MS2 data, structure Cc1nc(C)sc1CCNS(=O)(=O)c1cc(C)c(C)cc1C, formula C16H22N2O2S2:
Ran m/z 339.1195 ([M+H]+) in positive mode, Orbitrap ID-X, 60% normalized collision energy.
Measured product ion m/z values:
58.9951; 3 | 65.0387; 11 | 79.0544; 4 | 91.0544; 59 | 93.0701; 3 | 99.0265; 26 | 103.0545; 4 C8H7+ | 104.0623; 4 C8H8+ | 112.0219; 3 C5H6NS+ | 117.0702; 17 C9H9+ | 119.0859; 100 C9H11+ | 126.0376; 11 C6H8NS+ | 127.0454; 67 C6H9NS+ | 137.0966; 11 | 140.0534; 17 C7H10NS+ | 147.0922; 15
